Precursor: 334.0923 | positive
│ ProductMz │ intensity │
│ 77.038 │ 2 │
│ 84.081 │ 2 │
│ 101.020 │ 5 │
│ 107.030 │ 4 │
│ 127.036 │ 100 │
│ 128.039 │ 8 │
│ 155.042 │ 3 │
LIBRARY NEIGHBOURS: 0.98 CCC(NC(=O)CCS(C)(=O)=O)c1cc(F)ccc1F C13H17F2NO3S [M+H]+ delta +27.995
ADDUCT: [M+H]+
CANDIDATE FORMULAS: C12H20ClN5S2 (+0.5 ppm), C14H17F2NO4S (+1.2 ppm), C9H18ClF2N5O2S (+3.7 ppm), C18H9F2N5 (+7.3 ppm); 73 CHNOPSFCl formulas within 10 ppm
FORMULA: C14H17F2NO4S
FRAGMENTS: 127.036 C7H5F2+; 107.030 C7H4F+
DIAGNOSTIC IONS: 84.081 = tetrahydropyridinium (piperidine type); 77.038 = phenyl
RDBE: 6
SMILES: O=C(O)CC1CCCCN1S(=O)(=O)c1cccc(C(F)F)c1
INSTRUMENT: Bruker timsTOF Pro 2
COLLISION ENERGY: 60 eV
CCS: 166.7
